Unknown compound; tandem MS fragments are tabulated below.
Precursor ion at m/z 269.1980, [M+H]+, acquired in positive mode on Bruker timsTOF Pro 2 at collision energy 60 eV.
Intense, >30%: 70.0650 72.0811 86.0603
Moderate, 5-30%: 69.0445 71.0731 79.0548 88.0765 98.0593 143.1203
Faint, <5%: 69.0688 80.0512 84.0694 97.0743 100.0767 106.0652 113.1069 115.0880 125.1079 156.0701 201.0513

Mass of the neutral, [M+H]+ basis: 269.1980 - 1.0073 = 268.1907 Da
10 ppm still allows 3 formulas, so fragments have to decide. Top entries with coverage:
C10H25FN4O3 -1.3 ppm, 31%
C13H24N4O2 +3.0 ppm, 96%
C8H25ClN8 +6.2 ppm, 30%
The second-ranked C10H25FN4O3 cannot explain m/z 143.1203, whereas C13H24N4O2 assigns it as C7H15N2O+.
Going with C13H24N4O2 here - most fragments fit it, +3.0 ppm off, RDBE 4.
Main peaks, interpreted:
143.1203 C7H15N2O+, loss of C6H10N2O
86.0603 C4H8NO+, loss of C9H17N3O
72.0811 C4H10N+, loss of C9H15N3O2
71.0731 C4H9N+, loss of C9H16N3O2
70.0650 C4H8N+, loss of C9H17N3O2
Fragment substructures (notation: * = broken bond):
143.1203 *CN(CC)CC(=O)NCC
86.0603 *CC(=O)NCC
72.0811 *CN(C*)CC
71.0731 *CN(C*)CC
Taken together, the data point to 2-{[(5-tert-butyl-1,3,4-oxadiazol-2-yl)methyl](ethyl)amino}-N-ethylacetamide (C13H24N4O2; CCNC(=O)CN(CC)Cc1nnc(C(C)(C)C)o1).
